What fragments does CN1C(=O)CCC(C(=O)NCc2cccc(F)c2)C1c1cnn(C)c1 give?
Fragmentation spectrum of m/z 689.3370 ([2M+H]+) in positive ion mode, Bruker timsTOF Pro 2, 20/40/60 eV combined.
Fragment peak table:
big peaks [over 30%] | 220.109
mid-size peaks [5 to 30%] | 178.098	189.066	314.130	192.114
small peaks [up to 5%] | 194.128	109.045
CCS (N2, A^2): 266.2
